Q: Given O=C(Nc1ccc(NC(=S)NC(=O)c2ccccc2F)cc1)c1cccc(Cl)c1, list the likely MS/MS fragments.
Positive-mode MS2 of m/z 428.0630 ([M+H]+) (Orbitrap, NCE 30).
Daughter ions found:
30-100%: 140.0501 [C7H7FNO+] | 5-30%: 110.9894	123.0235	247.0632 [C13H12ClN2O+]	289.0199 [C14H10ClN2OS+] | 0-5%: 138.9942 [C7H4ClO+]
